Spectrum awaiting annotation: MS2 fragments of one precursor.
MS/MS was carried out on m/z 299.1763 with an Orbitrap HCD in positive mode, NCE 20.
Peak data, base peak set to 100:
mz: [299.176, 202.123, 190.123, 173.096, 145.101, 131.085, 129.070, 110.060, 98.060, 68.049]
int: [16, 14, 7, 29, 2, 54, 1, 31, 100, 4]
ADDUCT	[M+H]+
FORMULA	C18H22N2O2
GROUPS	amide, benzene ring
SMILES	Cc1noc(C)c1CNC(=O)CC1CCCc2ccccc21
